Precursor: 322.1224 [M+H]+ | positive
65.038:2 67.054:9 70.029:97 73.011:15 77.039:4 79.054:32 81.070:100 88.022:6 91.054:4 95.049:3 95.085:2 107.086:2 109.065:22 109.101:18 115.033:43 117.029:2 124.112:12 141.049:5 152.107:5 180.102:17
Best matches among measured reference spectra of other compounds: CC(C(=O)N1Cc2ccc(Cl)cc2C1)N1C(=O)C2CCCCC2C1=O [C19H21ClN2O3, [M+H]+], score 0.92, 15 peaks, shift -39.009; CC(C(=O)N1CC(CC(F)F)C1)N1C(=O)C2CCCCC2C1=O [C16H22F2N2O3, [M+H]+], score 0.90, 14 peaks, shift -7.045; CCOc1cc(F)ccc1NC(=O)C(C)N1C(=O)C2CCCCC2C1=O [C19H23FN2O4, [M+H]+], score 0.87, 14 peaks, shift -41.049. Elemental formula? C15H19N3O3S. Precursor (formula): C15H20N3O3S+. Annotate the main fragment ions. 180.102 C10H14NO2+; 124.112 C8H14N+; 115.033 C4H7N2S+; 109.065 C7H9O+; 81.070 C6H9+; 79.054 C6H7+; 70.029 C3H4NO+; 67.054 C5H7+. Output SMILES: Cc1cnc(NC(=O)C(C)N2C(=O)C3CCCCC3C2=O)s1. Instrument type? Bruker timsTOF Pro 2. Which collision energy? 60 eV. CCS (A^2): 175.1.
